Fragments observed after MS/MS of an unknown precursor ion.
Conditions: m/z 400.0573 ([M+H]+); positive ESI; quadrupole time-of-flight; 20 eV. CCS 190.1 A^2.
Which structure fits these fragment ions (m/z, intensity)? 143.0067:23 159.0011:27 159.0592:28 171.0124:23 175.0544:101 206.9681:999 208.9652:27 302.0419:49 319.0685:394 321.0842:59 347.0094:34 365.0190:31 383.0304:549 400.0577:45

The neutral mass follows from [M+H]+ as 400.0573 - 1.0073 = 399.0500 Da.
214 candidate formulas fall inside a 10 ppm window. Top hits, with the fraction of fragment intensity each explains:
C14H14F5N3OS2 +0.4 ppm, 100%
C12H11F2N9OS2 +1.1 ppm, 100%
C13H19ClFN3O4S2 +2.7 ppm, 97%
No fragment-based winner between C13H19ClFN3O4S2 and C14H14F5N3OS2; C13H19ClFN3O4S2 is assigned (+2.7 ppm, RDBE 5).
Sub-formulas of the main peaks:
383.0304 C13H17ClFN2O4S2+, loss of ammonia (H3N)
365.0190 C13H15ClFN2O3S2+, loss of H5NO
347.0094 C13H13ClFN2O2S2+, loss of H7NO2
321.0842 C13H19ClFN2O2S+, loss of HNO2S
319.0685 C13H17ClFN2O2S+, loss of H3NO2S
302.0419 C13H14ClFNO2S+, loss of H6N2O2S
Explained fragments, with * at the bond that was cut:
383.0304 *S(=O)(=O)NCC1CCCN(S(=O)(=O)c2cc(C)c(F)cc2Cl)C1
321.0842 *NCC1CCCN(S(=O)(=O)c2cc(C)c(F)cc2Cl)C1
319.0685 *NCC1CCCN(S(=O)(=O)c2cc(C)c(F)cc2Cl)C1
302.0419 *CC1CCCN(S(=O)(=O)c2cc(C)c(F)cc2Cl)C1
Record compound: N-{[1-(2-chloro-4-fluoro-5-methylbenzenesulfonyl)piperidin-3-yl]methyl}aminosulfonamide [C13H19ClFN3O4S2] Cc1cc(S(=O)(=O)N2CCCC(CNS(N)(=O)=O)C2)c(Cl)cc1F
